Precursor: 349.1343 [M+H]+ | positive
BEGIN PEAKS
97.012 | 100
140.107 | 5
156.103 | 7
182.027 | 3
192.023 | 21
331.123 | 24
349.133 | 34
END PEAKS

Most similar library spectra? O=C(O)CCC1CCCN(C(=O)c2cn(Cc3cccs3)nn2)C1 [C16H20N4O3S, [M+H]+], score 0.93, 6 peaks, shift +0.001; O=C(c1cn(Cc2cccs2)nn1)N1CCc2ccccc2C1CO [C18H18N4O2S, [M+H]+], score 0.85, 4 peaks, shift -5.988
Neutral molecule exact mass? 348.1256
Which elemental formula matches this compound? C16H20N4O3S
Unsaturation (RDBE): 9
Elucidated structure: O=C(O)CCC1CCCCN1C(=O)c1cn(Cc2cccs2)nn1
MS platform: Bruker timsTOF Pro 2
Energy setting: 20 eV
Collision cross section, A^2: 253.9
